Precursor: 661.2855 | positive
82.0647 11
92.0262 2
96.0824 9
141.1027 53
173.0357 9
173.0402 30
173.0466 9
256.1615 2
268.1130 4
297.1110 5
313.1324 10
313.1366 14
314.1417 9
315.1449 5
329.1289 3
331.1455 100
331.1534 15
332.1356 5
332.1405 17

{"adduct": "[2M+H]+", "formula": "C18H19FN2O3", "precursor_ion": "C36H39F2N4O6+", "fragments": "331.1455 C18H20FN2O3+, 173.0402 C11H6FO+, 141.1027 C7H13N2O+, 96.0824 C6H10N+, 82.0647 C5H8N+", "smiles": "NC(=O)CC1(O)CCCN(C(=O)c2ccc(F)c3ccccc23)C1", "instrument": "Bruker timsTOF Pro 2", "collision_energy": "40 eV", "ccs": "242.6"}
